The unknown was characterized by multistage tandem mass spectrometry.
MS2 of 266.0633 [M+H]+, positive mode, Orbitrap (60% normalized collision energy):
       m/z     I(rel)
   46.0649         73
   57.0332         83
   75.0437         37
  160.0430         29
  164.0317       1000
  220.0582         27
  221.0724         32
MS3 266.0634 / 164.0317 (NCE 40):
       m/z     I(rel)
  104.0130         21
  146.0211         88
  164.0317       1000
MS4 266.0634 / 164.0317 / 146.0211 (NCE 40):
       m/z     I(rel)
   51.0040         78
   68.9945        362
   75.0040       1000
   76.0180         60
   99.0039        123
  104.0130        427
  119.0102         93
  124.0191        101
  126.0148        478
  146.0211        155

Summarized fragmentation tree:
C10H11F3NO4+, minus C4H6O3 gives C6H5F3NO+, minus H2O gives C6H3F3N+
Formula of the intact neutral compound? C10H10F3NO4
Name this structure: 2-hydroxy-2-methyl-3-[2-oxo-5-(trifluoromethyl)-1,2-dihydropyridin-1-yl]propanoic acid
Identify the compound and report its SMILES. c1(C(F)(F)F)ccc(=O)n(CC(C)(O)C(=O)O)c1
